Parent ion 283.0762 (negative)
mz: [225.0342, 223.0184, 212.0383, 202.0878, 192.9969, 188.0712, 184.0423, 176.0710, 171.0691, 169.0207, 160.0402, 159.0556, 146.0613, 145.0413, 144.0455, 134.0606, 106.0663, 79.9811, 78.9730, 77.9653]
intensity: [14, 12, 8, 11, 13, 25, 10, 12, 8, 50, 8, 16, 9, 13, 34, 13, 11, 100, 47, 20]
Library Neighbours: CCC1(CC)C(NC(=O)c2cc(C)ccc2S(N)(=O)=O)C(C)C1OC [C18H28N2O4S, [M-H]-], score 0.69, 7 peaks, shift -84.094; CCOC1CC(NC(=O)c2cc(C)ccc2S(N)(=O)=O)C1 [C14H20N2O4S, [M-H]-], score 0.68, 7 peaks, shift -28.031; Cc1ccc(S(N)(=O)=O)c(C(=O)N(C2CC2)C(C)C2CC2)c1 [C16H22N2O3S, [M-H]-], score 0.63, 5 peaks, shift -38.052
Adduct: [M-H]-
Formula: C12H16N2O4S
Smiles: O=C(c1cccc(S(N)(=O)=O)c1C)N1CC(C)(O)C1
Instrument: Bruker timsTOF Pro 2
Collision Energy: 40 eV
Ccs: 167.4
